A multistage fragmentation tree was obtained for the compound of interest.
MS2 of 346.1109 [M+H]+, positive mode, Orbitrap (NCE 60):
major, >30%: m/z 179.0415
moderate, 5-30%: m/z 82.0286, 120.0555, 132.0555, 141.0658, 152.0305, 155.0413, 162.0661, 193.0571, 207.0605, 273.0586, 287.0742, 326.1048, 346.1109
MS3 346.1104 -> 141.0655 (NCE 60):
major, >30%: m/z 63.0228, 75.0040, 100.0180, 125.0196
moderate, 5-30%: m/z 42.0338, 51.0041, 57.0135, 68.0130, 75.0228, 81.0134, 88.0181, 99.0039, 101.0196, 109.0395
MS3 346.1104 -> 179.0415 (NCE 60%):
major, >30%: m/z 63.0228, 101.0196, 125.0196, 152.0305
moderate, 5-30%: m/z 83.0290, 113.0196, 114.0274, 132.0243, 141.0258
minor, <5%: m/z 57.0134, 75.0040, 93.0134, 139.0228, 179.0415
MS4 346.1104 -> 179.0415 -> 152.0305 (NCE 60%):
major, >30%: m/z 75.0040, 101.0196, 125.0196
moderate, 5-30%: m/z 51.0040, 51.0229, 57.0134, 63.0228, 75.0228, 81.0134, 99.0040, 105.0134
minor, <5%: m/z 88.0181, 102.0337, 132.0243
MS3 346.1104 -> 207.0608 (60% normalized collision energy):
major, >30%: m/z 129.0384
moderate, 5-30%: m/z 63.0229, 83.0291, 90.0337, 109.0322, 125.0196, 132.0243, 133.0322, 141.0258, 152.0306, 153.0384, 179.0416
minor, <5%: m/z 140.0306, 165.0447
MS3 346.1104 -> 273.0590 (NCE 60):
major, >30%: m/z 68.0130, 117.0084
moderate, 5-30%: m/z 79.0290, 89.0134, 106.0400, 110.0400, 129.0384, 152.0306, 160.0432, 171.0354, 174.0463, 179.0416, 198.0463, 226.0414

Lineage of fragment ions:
C16H14F2N5O2+ -(C10H5F2N3)-> C6H9N2O2+
Give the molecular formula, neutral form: C16H13F2N5O2
What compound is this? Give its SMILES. COC(=O)c1cnn(-c2cc(Nc3c(F)cccc3F)ncn2)c1C
